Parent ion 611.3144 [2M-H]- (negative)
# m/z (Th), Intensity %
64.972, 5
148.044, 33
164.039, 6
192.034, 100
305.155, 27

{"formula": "C13H26N2O4S", "precursor_ion": "C26H51N4O8S2-", "rdbe": "2", "smiles": "CCC(C)C(NS(=O)(=O)N(C)C1CCCCC1)C(=O)O", "instrument": "Bruker timsTOF Pro 2", "collision_energy": "40 eV", "ccs": "237.8"}
